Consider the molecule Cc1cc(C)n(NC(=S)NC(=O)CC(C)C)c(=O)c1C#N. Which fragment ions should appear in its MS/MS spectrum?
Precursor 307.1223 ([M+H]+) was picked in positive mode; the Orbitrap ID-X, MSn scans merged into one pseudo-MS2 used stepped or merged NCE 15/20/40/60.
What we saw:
51.0229:3 C4H3+, 57.0696:18 C4H9+, 65.0385:9 C5H5+, 77.0385:14, 78.0338:12, 85.0645:6 C5H9O+, 92.0494:5 C6H6N+, 93.0573:4 C6H7N+, 95.0491:6, 104.0494:18 C7H6N+, 105.0447:12 C6H5N2+, 110.0599:3, 119.0603:34 C7H7N2+, 120.0681:28 C7H8N2+, 131.0603:18 C8H7N2+, 148.0629:40 C8H8N2O+, 149.0708:30 C8H9N2O+, 164.0818:4 C8H10N3O+, 206.0383:100 C9H8N3OS+, 223.0650:18 C9H11N4OS+
